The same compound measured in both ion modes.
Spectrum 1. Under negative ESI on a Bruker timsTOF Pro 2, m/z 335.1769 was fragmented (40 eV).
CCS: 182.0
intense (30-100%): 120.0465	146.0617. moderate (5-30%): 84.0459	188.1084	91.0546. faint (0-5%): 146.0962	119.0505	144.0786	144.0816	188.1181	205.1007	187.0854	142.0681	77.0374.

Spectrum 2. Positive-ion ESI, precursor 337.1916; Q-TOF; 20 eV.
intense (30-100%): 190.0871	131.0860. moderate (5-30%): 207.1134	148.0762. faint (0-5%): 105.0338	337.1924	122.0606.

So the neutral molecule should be 336.1842 from 335.1769 as [M-H]-; 336.1843 from 337.1916 as [M+H]+.
FORMULA: C21H24N2O2
FRAGMENTS: from the [M+H]+ precursor, 207.1134 C11H15N2O2+, 190.0871 C11H12NO2+, 148.0762 C9H10NO+, 131.0860 C10H11+, 105.0338 C7H5O+
SMILES: CC(CC(=O)NC1CCCc2ccccc21)NC(=O)c1ccccc1
NAME: 3-(phenylformamido)-N-(1,2,3,4-tetrahydronaphthalen-1-yl)butanamide
